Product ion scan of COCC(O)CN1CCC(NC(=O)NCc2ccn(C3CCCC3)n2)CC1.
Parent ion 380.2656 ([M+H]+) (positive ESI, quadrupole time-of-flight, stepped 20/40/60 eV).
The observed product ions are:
ProductMz & RA % & Annotation \\
81.045 & 9 & C4H5N2+ \\
98.097 & 6 & C6H12N+ \\
139.087 & 27 & C7H11N2O+ \\
149.108 & 12 & C9H13N2+ \\
165.103 & 8 & C9H13N2O+ \\
166.134 & 3 & C9H16N3+ \\
172.134 & 4 & C9H18NO2+ \\
183.113 & 9 & C9H15N2O2+ \\
189.160 & 2 & C9H21N2O2+ \\
197.129 & 3 & C10H17N2O2+ \\
215.139 & 100 & C10H19N2O3+ \\
380.266 & 18 & C19H34N5O3+ \\
Collision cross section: 197.8
